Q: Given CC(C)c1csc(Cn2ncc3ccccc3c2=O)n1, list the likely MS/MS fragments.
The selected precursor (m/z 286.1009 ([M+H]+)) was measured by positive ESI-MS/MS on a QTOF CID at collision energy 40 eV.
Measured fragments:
(140.054 100) C7H10NS+
(99.027 27)
(85.012 26)
(79.055 17)
(113.043 15)
(107.074 10)
(159.056 9) C9H7N2O+
(132.045 8)
CCS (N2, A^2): 162.2
